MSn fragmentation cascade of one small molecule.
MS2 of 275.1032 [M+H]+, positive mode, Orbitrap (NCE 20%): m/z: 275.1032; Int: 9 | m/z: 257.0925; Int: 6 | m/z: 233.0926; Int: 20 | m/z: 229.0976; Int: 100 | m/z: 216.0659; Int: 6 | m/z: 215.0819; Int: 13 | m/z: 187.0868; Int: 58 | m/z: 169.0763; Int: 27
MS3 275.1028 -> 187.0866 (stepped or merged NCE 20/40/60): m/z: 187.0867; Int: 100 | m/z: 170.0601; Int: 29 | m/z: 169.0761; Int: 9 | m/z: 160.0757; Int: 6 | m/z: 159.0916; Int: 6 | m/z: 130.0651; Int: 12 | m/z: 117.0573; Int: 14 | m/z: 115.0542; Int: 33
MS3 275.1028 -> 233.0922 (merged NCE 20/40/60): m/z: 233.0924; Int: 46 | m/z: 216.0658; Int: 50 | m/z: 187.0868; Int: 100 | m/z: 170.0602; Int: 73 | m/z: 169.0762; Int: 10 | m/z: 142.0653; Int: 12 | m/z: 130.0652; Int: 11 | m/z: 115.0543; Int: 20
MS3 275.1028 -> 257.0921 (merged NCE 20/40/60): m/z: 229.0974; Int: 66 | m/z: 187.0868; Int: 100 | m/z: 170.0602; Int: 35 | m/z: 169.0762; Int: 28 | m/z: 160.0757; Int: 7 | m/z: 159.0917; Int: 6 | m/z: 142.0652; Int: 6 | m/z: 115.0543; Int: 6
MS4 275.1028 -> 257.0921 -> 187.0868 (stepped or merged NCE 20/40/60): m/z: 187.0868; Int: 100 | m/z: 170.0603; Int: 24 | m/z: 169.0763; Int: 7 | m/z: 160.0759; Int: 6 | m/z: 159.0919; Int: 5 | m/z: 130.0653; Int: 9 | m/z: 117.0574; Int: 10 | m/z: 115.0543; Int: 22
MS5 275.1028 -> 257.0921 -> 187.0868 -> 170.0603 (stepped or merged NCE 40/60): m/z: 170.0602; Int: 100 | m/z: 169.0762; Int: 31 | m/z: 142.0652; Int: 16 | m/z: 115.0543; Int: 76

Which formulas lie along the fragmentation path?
C14H15N2O4+ -(C3H4O3)-> C11H11N2O+
C14H15N2O4+ -(C2H2O)-> C12H13N2O3+
C14H15N2O4+ -(H2O)-> C14H13N2O3+ -(C3H2O2)-> C11H11N2O+ -(H3N)-> C11H8NO+
{"formula": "C14H14N2O4", "smiles": "c1cccc(=O)c2c(CC(NC(C)=O)C(=O)O)c[nH]c12"}
